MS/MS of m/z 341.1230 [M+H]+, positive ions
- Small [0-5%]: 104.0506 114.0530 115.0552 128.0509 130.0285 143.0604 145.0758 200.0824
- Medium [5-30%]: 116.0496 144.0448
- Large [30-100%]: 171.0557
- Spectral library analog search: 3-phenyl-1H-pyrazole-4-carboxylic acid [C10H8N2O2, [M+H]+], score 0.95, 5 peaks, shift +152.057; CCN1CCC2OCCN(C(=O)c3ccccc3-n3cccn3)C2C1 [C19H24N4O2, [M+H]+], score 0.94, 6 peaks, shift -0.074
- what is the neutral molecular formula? C15H15F3N4O2
- Present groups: amide, benzene ring, pyrazole, trifluoromethyl
- Compound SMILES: c1(-c2ccccc2)n[nH]cc1C(=O)NCC(=O)N(C)CC(F)(F)F
- Exam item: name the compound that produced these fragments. N-methyl-2-[(3-phenyl-1H-pyrazol-4-yl)formamido]-N-(2,2,2-trifluoroethyl)acetamide
- Instrument: Bruker timsTOF Pro 2
- Collision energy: 40 eV
- Collision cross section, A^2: 181.8
